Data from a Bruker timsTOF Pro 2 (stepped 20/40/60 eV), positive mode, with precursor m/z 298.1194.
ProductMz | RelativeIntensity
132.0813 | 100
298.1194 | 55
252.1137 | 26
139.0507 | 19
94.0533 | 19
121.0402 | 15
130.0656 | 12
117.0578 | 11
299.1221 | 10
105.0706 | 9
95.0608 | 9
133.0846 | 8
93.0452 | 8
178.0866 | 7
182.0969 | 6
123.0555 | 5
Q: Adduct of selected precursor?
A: [M+H]+
Q: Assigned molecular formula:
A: C16H15N3O3
Q: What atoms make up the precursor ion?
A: C16H16N3O3+
Q: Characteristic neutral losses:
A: CH2O2 (formic acid (or H2O + CO)) to 252.1137
Q: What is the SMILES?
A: O=C(O)C1c2ccccc2CCN1C(=O)Cc1cncnc1
